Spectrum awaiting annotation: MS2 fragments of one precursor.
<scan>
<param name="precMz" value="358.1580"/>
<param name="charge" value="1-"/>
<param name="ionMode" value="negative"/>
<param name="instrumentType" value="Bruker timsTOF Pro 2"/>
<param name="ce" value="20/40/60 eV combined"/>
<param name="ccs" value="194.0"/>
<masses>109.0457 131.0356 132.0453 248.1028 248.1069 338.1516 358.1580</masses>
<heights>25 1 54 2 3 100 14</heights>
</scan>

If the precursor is [M-H]-, then M = 358.1580 + 1.0073 = 359.1653 Da.
Mass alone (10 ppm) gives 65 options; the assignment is C19H22FN3O3, error +2.1 ppm, RDBE 10.
Main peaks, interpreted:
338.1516 C19H20N3O3-, loss of hydrogen fluoride (FH)
132.0453 C8H6NO-, loss of C11H15FN2O2
109.0457 C7H6F-, loss of C12H15N3O3
Parts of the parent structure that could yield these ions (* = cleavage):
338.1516 *c1ccccc1CC(=O)NCC1CC(c2nc(C3CC3)no2)CC1O
132.0453 *NC(=O)Cc1ccccc1*
109.0457 *Cc1ccccc1F
Note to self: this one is O=C(Cc1ccccc1F)NCC1CC(c2nc(C3CC3)no2)CC1O, C19H22FN3O3.
